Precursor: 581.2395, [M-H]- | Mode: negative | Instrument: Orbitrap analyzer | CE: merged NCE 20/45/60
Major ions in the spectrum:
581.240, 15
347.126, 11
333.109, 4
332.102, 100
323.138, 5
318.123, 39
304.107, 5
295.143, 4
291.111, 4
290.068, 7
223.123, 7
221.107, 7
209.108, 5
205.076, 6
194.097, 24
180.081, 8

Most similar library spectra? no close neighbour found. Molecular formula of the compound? C33H34N4O6. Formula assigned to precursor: C33H33N4O6-. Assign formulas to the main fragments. 347.126 C17H19N2O6-; 332.102 C19H14N3O3-; 318.123 C19H16N3O2-; 194.097 C14H12N-; 180.081 C13H10N-. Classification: Pyrroloindoles. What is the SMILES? COC1C2(O)C(=O)N3C=CC(C)(C)c4[nH]c5ccccc5c4C=C3C(=O)N2C23C(CO)C(C)(C)N2c2ccccc2C13O. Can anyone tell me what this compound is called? Okaramine D. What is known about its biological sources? Penicillium simplicissimum.
